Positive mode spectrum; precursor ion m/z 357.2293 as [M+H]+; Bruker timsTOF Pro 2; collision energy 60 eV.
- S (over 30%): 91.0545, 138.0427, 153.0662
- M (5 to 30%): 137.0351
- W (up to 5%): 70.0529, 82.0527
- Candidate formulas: C13H28N10S (+0.3 ppm), C20H28N4O2 (+2.2 ppm), C16H33FO7 (+2.8 ppm), C14H30F2N4O4 (-4.2 ppm), C25H28N2 (-9.1 ppm); 35 CHNOPSFCl formulas within 10 ppm
- Assigned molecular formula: C20H28N4O2
- how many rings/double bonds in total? 9
- Groups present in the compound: amide, methoxy, tertiary amine, benzene ring, piperidine, pyrazole
- SMILES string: O(C)c1c(C(=O)N(C)C2CCN(Cc3ccccc3)CC2)c(C)nn1C
